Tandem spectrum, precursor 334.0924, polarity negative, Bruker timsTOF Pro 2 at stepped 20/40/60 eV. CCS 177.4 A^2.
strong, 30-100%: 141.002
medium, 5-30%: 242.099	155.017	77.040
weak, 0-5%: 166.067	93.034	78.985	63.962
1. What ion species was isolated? [M-H]-
2. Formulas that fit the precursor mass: C17H18FNO3S (+1.6 ppm), C13H17N7S2 (+3.0 ppm), C11H14N9O2P (-3.4 ppm), C14H16F3NO5 (+4.8 ppm), C9H15ClFN9O2 (-7.3 ppm); 73 CHNOPSFCl formulas within 10 ppm
3. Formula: C17H18FNO3S
4. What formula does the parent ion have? C17H17FNO3S-
5. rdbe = 9
6. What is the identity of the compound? N-[2-(benzenesulfonyl)ethyl]-3-(3-fluorophenyl)propanamide
7. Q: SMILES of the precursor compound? O=C(CCc1cccc(F)c1)NCCS(=O)(=O)c1ccccc1
